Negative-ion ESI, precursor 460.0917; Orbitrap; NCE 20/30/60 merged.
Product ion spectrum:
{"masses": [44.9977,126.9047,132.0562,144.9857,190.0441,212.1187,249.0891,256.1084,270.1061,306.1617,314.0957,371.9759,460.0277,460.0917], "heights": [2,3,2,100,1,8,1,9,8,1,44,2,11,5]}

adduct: [M-H]-
formula: C22H21ClFN3O3S
smiles: c1(Nc2nccs2)cccc(CC2(C(=O)O)CCC(Oc3cccc(Cl)c3F)CC2)n1
